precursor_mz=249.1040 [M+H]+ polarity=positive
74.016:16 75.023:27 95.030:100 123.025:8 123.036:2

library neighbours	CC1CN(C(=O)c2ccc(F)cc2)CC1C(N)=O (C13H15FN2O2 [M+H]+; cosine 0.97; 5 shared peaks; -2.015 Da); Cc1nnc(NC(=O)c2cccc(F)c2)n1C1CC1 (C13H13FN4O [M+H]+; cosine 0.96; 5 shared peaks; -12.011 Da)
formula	C13H13FN2O2
precursor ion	C13H14FN2O2+
name	3-fluoro-N-methyl-N-[(5-methyl-1,2-oxazol-3-yl)methyl]benzamide
smiles	Cc1cc(CN(C)C(=O)c2cccc(F)c2)no1
instrument	Bruker timsTOF Pro 2
collision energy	60 eV
ccs	152.7
